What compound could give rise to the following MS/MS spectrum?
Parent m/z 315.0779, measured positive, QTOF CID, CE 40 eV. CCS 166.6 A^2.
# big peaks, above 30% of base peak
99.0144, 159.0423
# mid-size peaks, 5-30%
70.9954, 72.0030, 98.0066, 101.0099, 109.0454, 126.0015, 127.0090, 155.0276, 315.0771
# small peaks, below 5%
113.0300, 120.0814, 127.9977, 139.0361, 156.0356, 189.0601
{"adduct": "[M+H]+", "neutral_mass": "314.0701", "fragments": "159.0423 C8H6F3+; 155.0276 C6H7N2OS+; 126.0015 C5H4NOS+", "formula": "C14H13F3N2OS", "smiles": "Cc1ncsc1C(=O)N(C)C(c1ccccc1)C(F)(F)F"}
